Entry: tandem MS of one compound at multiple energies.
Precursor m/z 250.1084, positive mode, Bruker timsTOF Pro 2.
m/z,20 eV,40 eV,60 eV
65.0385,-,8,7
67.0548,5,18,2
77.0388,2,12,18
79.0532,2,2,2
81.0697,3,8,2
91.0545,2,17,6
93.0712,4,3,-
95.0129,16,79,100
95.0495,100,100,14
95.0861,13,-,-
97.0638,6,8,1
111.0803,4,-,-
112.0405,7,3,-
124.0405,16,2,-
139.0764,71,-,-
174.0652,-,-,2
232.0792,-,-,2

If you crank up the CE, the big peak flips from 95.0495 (C6H7O+) to 95.0129 (C5H3O2+).
adduct	[M+H-H2O]+
fragments	139.0764 C8H11O2+; 124.0405 C6H6NO2+; 95.0861 C7H11+; 95.0495 C6H7O+; 95.0129 C5H3O2+; 91.0545 C7H7+; 77.0388 C6H5+; 67.0548 C5H7+
formula	C13H17NO5
smiles	O=C(NCC(C(=O)O)C1CCOCC1)c1ccco1
